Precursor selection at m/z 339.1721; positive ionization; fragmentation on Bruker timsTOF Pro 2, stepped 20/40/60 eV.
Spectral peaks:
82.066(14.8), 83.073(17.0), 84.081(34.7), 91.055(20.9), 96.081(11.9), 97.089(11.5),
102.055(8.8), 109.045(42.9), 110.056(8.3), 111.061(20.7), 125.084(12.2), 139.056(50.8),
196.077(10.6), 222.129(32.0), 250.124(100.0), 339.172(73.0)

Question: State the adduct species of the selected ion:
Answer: [M+H]+
Question: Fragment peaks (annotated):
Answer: 250.124 C14H17FNO2+, 222.129 C13H17FNO+, 139.056 C8H8FO+, 109.045 C7H6F+, 84.081 C5H10N+
Question: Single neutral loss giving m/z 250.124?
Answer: C3H7NO2
Question: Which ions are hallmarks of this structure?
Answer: 109.045 = fluorobenzyl; 84.081 = tetrahydropyridinium (piperidine type)
Question: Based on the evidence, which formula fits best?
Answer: C17H23FN2O4
Question: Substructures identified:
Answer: carboxylic acid; amide; tertiary amine; benzene ring; piperidine; aryl fluoride
Question: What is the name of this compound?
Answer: 2-({1-[2-(2-fluoro-5-methylphenoxy)acetyl]piperidin-4-yl}(methyl)amino)acetic acid
Question: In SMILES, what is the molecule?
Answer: O=C(COc1cc(C)ccc1F)N1CCC(N(C)CC(=O)O)CC1
